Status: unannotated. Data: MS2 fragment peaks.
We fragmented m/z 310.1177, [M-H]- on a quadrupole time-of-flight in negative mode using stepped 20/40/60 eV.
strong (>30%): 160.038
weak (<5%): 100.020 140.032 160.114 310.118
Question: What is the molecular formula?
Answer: C15H16F3N3O
Question: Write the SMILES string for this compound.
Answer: CN(C)C(=O)c1ccc(CNc2ccc(C(F)(F)F)cc2)[nH]1
